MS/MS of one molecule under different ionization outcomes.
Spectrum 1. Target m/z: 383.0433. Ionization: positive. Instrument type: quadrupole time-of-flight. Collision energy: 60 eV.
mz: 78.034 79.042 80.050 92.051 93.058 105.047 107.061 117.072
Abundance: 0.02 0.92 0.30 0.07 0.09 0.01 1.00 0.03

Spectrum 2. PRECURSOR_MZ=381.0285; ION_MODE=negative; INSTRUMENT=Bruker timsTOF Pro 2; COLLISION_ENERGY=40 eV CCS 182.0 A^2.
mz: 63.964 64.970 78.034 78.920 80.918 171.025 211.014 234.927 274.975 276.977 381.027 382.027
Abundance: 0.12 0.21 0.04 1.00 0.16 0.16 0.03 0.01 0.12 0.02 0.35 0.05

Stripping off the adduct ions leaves 382.0360 from 383.0433 as [M+H]+, 382.0358 from 381.0285 as [M-H]-.
1. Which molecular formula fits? C16H19BrN2O2S
2. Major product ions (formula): from the [M-H]- precursor, 274.975 C10H12BrO2S-; 78.920 Br-; 78.034 C5H4N-; 64.970 HO2S-; 63.964 O2S-
3. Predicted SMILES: Cc1cc(S(=O)(=O)NCc2cccnc2)c(C(C)C)cc1Br
